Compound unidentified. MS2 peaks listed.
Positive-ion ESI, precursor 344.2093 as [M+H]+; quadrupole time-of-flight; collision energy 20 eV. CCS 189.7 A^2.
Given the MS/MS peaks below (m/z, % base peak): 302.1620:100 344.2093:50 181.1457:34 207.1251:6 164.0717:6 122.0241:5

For [M+H]+ the neutral molecule weighs 344.2093 - 1.0073 = 343.2020.
Accurate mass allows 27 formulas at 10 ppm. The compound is C18H25N5O2 (+3.5 ppm, 9 rings plus double bonds).
Main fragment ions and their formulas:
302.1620 C15H20N5O2+, loss of propene (C3H6)
207.1251 C10H15N4O+, loss of C8H11NO
181.1457 C9H17N4+, loss of C9H9NO2
164.0717 C9H10NO2+, loss of C9H16N4
122.0241 C6H4NO2+, loss of C12H22N4
Interpreted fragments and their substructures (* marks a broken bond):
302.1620 *Oc1ccc(C(=O)N2CCC(c3nncn3CC)CC2)cn1
207.1251 *C(=O)N1CCC(c2nncn2CC)CC1
181.1457 *N1CCC(c2nncn2CC)CC1
164.0717 *C(=O)c1ccc(OC(C)C)nc1
Candidate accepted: CCn1cnnc1C1CCN(C(=O)c2ccc(OC(C)C)nc2)CC1, C18H25N5O2.
